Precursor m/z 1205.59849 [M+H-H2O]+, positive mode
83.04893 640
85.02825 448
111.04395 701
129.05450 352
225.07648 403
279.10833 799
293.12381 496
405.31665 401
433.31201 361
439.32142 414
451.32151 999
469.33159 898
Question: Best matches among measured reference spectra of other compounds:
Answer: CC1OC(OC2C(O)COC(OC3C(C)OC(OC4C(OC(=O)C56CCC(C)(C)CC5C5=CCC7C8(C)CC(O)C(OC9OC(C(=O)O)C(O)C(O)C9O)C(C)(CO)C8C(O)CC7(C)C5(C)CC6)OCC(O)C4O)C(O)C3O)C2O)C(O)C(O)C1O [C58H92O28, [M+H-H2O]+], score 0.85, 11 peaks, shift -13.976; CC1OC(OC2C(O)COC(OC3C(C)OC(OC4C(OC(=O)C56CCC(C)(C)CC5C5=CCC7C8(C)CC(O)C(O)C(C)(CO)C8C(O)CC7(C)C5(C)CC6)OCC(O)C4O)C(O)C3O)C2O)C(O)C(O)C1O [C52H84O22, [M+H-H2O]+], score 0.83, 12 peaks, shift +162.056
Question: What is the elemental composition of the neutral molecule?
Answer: C58H94O27
Question: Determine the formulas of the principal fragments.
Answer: 293.12381 C12H21O8+; 279.10833 C11H19O8+; 129.05450 C6H9O3+; 111.04395 C6H7O2+; 85.02825 C4H5O2+; 83.04893 C5H7O+
Question: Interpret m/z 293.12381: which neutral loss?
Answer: C46H72O18
Question: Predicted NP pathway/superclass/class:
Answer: Terpenoids; Triterpenoids
Question: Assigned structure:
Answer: CC1OC(OC2C(O)COC(OC3C(C)OC(OC4C(OC(=O)C56CCC(C)(C)CC5C5=CCC7C8(C)CC(O)C(OC9OC(CO)C(O)C(O)C9O)C(C)(CO)C8C(O)CC7(C)C5(C)CC6)OCC(O)C4O)C(O)C3O)C2O)C(O)C(O)C1O
Question: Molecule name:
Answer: Mi-saponin A
Question: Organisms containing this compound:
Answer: Madhuca longifolia, Mimusops elengi, among others
Question: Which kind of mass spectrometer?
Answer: Orbitrap ID-X, MSn scans merged into one pseudo-MS2
Question: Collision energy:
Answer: NCE 15/20/40/60 merged
